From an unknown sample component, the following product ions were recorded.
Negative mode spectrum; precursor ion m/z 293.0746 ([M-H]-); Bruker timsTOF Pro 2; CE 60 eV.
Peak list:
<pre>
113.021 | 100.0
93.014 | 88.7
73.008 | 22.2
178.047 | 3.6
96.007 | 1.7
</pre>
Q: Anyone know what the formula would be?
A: C14H12F2N2O3
Q: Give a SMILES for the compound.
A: O=C1CC(N(C(=O)c2ccc(F)c(F)c2)C2CC2)C(=O)N1
Q: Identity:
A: N-cyclopropyl-N-(2,5-dioxopyrrolidin-3-yl)-3,4-difluorobenzamide
